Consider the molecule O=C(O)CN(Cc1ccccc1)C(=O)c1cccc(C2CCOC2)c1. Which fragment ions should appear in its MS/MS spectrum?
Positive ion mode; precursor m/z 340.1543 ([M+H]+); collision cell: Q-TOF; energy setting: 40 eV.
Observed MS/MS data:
strong (>30%): 91.0546 [C7H7+] 175.0761 [C11H11O2+]
medium (5-30%): 119.0498 [C8H7O+] 147.0812 [C10H11O+]
weak (<5%): 117.0705 [C9H9+] 119.0855 [C9H11+] 128.0629 [C10H8+] 129.0695 [C10H9+] 145.0652 [C10H9O+]
